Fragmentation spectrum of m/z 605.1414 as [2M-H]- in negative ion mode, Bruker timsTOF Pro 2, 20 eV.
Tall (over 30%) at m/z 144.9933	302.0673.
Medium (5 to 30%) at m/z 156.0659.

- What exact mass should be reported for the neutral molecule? 303.0741
- Anyone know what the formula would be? C13H15F2NO3S
- Identify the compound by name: 3-{3-[(2,5-difluorophenyl)sulfanyl]-N-methylpropanamido}propanoic acid
- Write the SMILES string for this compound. CN(CCC(=O)O)C(=O)CCSc1cc(F)ccc1F
